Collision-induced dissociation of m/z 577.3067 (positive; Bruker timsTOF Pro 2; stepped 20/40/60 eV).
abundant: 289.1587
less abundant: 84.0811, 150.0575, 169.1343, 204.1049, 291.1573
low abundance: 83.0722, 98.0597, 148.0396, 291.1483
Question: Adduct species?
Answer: [2M+H]+
Question: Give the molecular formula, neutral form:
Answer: C13H24N2O3S
Question: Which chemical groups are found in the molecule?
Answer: lactam, sulfonamide, piperidine
Question: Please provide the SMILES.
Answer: C1CC(N2CCCC2=O)CN(S(=O)(=O)CCCC)C1
